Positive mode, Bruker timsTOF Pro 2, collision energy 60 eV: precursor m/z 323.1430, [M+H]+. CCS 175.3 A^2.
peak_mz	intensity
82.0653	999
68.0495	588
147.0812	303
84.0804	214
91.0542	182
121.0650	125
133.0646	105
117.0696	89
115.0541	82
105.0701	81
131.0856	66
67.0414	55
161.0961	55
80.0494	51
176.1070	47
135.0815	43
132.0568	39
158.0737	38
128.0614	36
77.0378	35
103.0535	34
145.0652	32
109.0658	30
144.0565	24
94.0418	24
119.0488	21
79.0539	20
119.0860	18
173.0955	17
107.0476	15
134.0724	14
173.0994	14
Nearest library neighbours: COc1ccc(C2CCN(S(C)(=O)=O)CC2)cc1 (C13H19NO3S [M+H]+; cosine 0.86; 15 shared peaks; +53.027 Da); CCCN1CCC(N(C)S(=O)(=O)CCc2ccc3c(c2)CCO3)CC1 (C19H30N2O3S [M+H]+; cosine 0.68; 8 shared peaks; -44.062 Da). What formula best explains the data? C16H22N2O3S. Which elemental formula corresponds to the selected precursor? C16H23N2O3S+. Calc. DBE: 7. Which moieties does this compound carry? methoxy, nitrile, sulfonamide, benzene ring, piperidine. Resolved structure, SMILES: COc1ccc(C2CCN(S(=O)(=O)CCCC#N)CC2)cc1.
